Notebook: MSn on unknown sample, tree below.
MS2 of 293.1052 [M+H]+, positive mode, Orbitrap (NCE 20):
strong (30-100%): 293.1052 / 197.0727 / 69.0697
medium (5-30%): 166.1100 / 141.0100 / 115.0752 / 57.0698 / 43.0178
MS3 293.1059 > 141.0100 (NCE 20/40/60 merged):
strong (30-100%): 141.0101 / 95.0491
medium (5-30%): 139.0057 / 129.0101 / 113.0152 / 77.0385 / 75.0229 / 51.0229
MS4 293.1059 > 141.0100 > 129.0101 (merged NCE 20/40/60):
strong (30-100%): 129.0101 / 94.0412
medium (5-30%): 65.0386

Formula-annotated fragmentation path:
C15H18ClN2O2+ -(C8H12N2O)-> C7H6ClO+ -(C)-> C6H6ClO+
formula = C15H17ClN2O2
name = Climbazole
smiles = CC(C)(C)C(=O)C(Oc1ccc(Cl)cc1)n1ccnc1
